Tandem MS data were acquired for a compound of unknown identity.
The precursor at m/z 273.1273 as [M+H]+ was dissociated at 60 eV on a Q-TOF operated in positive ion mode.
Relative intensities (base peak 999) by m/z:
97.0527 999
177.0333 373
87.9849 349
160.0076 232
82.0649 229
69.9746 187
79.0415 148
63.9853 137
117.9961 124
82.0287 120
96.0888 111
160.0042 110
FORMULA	C12H20N2O3S
NAME	3,5-dimethyl-N-(4-methylcyclohexyl)-1,2-oxazole-4-sulfonamide
SMILES	Cc1noc(C)c1S(=O)(=O)NC1CCC(C)CC1
